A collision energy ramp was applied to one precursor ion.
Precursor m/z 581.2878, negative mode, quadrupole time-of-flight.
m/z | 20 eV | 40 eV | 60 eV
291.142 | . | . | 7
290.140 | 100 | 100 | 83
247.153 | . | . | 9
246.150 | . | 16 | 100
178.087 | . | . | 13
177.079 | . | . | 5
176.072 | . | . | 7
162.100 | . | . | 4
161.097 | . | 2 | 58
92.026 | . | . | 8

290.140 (C16H20NO4-) is most intense at low collision energy but is overtaken by 246.150 (C15H20NO2-) at high collision energy.
{"adduct": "[2M-H]-", "fragments": "290.140 C16H20NO4-, 246.150 C15H20NO2-, 178.087 C10H12NO2-, 161.097 C11H13O-", "formula": "C16H21NO4", "smiles": "c1c(OC2CCCC2)cccc1C(=O)NC(CC)C(=O)O"}
